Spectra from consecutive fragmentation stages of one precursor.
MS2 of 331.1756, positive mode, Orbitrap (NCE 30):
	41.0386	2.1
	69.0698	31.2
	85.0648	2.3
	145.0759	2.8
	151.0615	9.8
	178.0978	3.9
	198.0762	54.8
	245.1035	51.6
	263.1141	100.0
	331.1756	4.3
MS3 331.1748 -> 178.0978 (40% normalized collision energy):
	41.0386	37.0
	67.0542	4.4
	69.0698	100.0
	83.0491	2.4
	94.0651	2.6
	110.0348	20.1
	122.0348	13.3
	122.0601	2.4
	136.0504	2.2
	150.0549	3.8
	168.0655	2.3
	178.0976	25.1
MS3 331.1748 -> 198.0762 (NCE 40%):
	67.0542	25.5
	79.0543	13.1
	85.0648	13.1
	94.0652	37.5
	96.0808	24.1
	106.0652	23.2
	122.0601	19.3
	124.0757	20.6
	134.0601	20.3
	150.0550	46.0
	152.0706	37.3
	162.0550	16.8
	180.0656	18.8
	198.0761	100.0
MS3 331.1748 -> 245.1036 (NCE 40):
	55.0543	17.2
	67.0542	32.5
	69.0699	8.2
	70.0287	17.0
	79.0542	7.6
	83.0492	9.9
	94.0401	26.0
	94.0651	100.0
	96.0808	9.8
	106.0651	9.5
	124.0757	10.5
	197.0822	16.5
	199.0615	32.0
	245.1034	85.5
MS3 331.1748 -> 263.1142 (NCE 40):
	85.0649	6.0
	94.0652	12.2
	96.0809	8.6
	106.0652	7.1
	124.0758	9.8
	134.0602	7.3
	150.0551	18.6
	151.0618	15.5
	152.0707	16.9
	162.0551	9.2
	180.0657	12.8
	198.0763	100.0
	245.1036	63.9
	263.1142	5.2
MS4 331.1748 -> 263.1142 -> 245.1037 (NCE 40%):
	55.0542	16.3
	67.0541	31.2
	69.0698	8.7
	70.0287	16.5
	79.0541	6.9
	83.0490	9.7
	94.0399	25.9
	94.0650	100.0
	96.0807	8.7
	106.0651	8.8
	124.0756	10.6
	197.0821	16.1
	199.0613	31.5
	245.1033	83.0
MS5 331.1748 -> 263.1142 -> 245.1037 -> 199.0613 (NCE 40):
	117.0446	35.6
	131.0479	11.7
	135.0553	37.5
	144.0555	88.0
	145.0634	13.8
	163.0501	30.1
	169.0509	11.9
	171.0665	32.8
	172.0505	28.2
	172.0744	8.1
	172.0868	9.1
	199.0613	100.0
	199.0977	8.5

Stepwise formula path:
C17H23N4O3+ -(C8H11NO2)-> C9H12N3O+
C17H23N4O3+ -(C5H10O)-> C12H13N4O2+
C17H23N4O3+ -(C5H8)-> C12H15N4O3+ -(H2O)-> C12H13N4O2+ -(C2H6O)-> C10H7N4O+
{"adduct": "[M+H]+", "formula": "C17H22N4O3", "smiles": "CC(C1CC1)n1nccc1NC(=O)c1coc(C2CCOCC2)n1"}
